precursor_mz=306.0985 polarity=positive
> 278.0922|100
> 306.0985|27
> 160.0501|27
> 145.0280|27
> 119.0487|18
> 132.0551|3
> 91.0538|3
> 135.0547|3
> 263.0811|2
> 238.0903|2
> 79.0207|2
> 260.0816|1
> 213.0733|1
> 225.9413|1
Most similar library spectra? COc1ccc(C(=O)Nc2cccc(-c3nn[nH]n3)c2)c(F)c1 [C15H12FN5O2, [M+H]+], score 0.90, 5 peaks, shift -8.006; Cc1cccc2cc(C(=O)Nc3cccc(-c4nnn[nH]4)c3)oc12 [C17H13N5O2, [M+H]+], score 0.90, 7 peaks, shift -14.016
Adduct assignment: [M+H]+
What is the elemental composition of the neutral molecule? C16H11N5O2
Peak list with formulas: 145.0280 C9H5O2+; 119.0487 C8H7O+
What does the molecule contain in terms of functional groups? amide; benzene ring; furan
Any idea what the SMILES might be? O=C(Nc1cccc(-c2nn[nH]n2)c1)c1cc2ccccc2o1
Instrument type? Orbitrap ID-X
Collision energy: NCE 15
